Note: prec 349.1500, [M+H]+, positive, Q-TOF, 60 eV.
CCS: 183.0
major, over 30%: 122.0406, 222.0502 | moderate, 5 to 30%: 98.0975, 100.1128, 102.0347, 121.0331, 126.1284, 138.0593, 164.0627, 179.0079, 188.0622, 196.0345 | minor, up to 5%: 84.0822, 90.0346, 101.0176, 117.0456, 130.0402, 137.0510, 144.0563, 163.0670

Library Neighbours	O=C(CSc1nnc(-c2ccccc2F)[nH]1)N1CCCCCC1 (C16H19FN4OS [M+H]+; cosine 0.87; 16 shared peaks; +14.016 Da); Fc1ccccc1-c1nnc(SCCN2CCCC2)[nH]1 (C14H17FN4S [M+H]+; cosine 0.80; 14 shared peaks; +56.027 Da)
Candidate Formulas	C17H27ClFO2P (+1.7 ppm), C17H21FN4OS (+2.0 ppm), C9H26ClN6O4P (-4.1 ppm), C21H23ClF2 (-8.4 ppm); 69 CHNOPSFCl formulas within 10 ppm
Formula	C17H21FN4OS
Fragments	222.0502 C10H9FN3S+, 196.0345 C8H7FN3S+, 179.0079 C8H4FN2S+, 164.0627 C8H7FN3+, 126.1284 C8H16N+, 100.1128 C6H14N+, 98.0975 C6H12N+, 84.0822 C5H10N+
Diagnostic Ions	84.0822 = tetrahydropyridinium (piperidine type)
Groups	amide, thioether, benzene ring, piperidine, aryl fluoride
Smiles	CC1CCN(C(=O)C(C)Sc2nc(-c3ccccc3F)n[nH]2)CC1
